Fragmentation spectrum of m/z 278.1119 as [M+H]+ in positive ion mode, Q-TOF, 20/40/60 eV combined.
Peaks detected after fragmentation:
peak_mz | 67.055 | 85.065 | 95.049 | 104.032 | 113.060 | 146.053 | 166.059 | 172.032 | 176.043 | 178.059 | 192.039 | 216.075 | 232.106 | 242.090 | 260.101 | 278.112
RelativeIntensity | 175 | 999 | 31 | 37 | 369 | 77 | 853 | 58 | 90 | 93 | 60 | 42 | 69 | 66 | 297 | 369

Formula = C11H14F3N3O2
Smiles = Cn1nc(NC(=O)C2CCOCC2)cc1C(F)(F)F
Name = N-[1-methyl-5-(trifluoromethyl)-1H-pyrazol-3-yl]oxane-4-carboxamide
